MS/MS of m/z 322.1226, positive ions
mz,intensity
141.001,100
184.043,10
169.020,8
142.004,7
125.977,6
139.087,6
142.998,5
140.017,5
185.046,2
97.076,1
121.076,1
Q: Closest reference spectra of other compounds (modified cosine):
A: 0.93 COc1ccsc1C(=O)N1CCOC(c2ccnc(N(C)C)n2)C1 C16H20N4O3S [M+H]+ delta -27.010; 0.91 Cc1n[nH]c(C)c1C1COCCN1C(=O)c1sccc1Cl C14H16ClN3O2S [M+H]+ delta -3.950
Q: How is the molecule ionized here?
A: [M+H]+
Q: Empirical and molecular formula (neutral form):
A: C15H19N3O3S
Q: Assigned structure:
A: COc1ccsc1C(=O)N1CCOCC1c1c(C)n[nH]c1C
Q: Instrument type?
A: Bruker timsTOF Pro 2
Q: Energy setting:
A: 40 eV
Q: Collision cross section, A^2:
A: 174.4
